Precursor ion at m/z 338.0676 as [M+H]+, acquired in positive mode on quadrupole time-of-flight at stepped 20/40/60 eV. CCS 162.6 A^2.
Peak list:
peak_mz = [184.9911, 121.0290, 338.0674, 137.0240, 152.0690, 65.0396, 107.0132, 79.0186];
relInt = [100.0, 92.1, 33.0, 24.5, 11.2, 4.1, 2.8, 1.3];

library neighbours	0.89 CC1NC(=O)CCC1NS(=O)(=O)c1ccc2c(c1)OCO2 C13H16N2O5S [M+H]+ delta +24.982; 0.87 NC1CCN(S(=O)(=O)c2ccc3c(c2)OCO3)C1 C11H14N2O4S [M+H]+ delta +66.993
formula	C13H14F3NO4S
fragments	184.9911 C7H5O4S+; 152.0690 C6H9F3N+
groups	sulfonamide; benzene ring; piperidine; trifluoromethyl
smiles	O=S(=O)(c1ccc2c(c1)OCO2)N1CCCC(C(F)(F)F)C1
